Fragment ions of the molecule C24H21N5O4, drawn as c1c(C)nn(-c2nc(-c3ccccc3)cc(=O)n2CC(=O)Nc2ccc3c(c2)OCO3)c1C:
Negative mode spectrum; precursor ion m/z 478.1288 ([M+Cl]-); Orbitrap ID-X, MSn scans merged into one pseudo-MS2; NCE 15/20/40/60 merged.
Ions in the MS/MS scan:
# Large
265.1091 [C15H13N4O-]
# Medium
442.1502 [C24H20N5O4-] / 169.0407 [C10H5N2O-] / 120.0567 / 101.0396 / 95.0614 [C5H7N2-]
# Small
442.1075 / 346.0831 [C19H12N3O4-]
